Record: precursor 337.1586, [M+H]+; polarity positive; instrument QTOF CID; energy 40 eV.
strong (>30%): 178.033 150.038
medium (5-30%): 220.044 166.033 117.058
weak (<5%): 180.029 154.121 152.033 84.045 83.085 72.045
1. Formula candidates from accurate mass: C25H20O (-0.3 ppm), C17H24N2O3S (+1.7 ppm), C11H25N6O2PS (+4.7 ppm), C9H20F4N6O3 (-5.9 ppm); 50 CHNOPSFCl formulas within 10 ppm
2. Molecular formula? C17H24N2O3S
3. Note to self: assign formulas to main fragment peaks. 178.033 C9H8NOS+, 166.033 C8H8NOS+, 150.038 C8H8NS+
4. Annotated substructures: amide, lactam, alcohol, thioether, benzene ring
5. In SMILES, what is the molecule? CC(C)C(C)(O)CNC(=O)CCN1C(=O)CSc2ccccc21
